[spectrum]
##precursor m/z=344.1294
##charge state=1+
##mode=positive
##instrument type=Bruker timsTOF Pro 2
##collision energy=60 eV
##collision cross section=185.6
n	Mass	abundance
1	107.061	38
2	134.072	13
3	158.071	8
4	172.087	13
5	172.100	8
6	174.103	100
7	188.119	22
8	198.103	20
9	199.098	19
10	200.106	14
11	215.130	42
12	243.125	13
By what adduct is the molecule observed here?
[M+H]+
Exact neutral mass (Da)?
343.1215
Elemental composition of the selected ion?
C15H18N7OS+
Peak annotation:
243.125 C13H15N4O+; 215.130 C12H15N4+; 199.098 C11H11N4+; 198.103 C12H12N3+; 107.061 C6H7N2+
Can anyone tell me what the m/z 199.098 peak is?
C11H11N4+
To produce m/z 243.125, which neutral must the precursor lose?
C2H3N3S
Write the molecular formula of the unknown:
C15H17N7OS
Total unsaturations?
11
Functional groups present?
amide, pyrazole, pyrimidine
Tentative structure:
Cc1cc(C)nc(-n2nc(C)c(CC(=O)Nc3nncs3)c2C)n1
